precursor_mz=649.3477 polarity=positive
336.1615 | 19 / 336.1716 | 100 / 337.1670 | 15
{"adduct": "[2M+Na]+", "formula": "C18H23N3O2", "instrument": "Bruker timsTOF Pro 2", "collision_energy": "40 eV", "ccs": "267.3"}
